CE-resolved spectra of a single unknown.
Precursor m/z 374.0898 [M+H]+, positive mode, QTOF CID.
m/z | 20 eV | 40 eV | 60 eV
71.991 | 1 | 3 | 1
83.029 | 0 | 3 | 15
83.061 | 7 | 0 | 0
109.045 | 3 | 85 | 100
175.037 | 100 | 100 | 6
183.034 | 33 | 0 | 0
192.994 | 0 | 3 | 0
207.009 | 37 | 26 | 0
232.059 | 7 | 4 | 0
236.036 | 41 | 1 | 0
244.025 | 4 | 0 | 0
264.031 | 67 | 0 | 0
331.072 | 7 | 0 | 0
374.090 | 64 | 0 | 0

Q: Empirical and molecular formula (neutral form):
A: C14H14F3N5O2S
Q: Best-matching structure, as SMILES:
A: O=C(CSc1nnnn1C1CC1)NCc1ccccc1OC(F)(F)F
